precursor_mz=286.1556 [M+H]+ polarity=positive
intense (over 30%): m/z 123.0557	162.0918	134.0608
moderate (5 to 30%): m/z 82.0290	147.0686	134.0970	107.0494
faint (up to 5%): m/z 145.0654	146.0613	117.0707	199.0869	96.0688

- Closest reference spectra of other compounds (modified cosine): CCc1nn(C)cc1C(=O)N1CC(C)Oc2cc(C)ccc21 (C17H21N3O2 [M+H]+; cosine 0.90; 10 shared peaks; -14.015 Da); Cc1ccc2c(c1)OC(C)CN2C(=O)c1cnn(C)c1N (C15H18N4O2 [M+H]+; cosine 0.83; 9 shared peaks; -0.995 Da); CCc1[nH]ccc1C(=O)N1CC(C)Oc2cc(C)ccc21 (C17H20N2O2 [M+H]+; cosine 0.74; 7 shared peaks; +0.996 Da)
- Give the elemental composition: C16H19N3O2
- Precursor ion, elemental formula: C16H20N3O2+
- Formula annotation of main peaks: 162.0918 C10H12NO+; 147.0686 C9H9NO+; 134.0608 C8H8NO+; 123.0557 C6H7N2O+; 82.0290 C4H4NO+
- Inferred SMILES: Cc1ccc2c(c1)OC(C)CN2C(=O)c1cn(C)nc1C
- Which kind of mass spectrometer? Bruker timsTOF Pro 2
- Energy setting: 40 eV
- CCS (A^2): 169.8
